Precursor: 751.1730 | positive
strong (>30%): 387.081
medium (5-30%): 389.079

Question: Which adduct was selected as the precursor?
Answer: [2M+Na]+
Question: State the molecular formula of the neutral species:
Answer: C17H20N2O3S2
Question: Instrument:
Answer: Bruker timsTOF Pro 2
Question: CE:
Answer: 20/40/60 eV combined
Question: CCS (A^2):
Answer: 259.9
